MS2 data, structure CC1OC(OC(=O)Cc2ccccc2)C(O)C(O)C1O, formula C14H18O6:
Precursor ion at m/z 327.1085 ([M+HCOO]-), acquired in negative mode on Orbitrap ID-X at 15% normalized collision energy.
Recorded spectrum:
44.9978 ... 100 <CHO2->
91.0549 ... 11 <C7H7->
135.0448 ... 28 <C8H7O2->
327.1062 ... 3
